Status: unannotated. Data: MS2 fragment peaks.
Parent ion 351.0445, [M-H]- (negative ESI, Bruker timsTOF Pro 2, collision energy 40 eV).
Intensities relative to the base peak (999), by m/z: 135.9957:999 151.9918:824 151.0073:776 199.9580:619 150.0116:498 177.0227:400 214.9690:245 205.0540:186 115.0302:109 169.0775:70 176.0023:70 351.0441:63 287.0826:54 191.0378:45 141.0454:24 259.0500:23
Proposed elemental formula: C13H13ClN6O2S. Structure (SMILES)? n1nc2n(n1)CCC(NS(=O)(=O)c1ccc(C#N)c(Cl)c1)CC2.
